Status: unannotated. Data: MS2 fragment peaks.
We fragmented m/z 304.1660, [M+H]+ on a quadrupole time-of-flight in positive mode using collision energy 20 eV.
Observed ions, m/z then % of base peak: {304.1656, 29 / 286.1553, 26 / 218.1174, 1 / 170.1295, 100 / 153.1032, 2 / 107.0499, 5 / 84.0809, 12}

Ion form [M+H]+; neutral M computed as 304.1660 - 1.0073 = 303.1587.
Candidates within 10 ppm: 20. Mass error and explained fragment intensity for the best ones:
C9H21N9OS -0.8 ppm, 100%
C16H21N3O3 +1.4 ppm, 100%
C11H22ClN7O +4.2 ppm, 100%
C10H22N7O2P +4.8 ppm, 100%
C9H18FN9O2 +6.5 ppm, 100%
Tie-break: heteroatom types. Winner C16H21N3O3 (+1.4 ppm, RDBE 8); runner-up C9H21N9OS needs more element kinds.
Fragment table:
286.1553 C16H20N3O2+, loss of water (H2O)
170.1295 C8H16N3O+, loss of C8H6O2
107.0499 C7H7O+, loss of C9H15N3O2
84.0809 C5H10N+, loss of C11H12N2O3; tetrahydropyridinium (piperidine type)
Candidate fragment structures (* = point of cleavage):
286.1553 *c1ccccc1CC(=O)N1CCC(N2CCNC2=O)CC1
170.1295 *N1CCC(N2CCNC2=O)CC1
107.0499 *Cc1ccccc1O
84.0809 *C1CCN(*)CC1
Note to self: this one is O=C(Cc1ccccc1O)N1CCC(N2CCNC2=O)CC1, C16H21N3O3.
